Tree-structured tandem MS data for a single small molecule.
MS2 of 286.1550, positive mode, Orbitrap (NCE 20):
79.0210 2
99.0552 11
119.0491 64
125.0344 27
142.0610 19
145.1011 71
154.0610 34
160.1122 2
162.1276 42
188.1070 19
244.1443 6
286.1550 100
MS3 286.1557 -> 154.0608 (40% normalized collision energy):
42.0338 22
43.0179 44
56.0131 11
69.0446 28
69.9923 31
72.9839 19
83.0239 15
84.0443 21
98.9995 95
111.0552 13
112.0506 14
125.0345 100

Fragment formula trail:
C16H20N3O2+ -(C10H12)-> C6H8N3O2+
adduct: [M+H]+
formula: C16H19N3O2
smiles: Cc1cc(NC(=O)N2CCC(c3ccccc3C)C2)no1
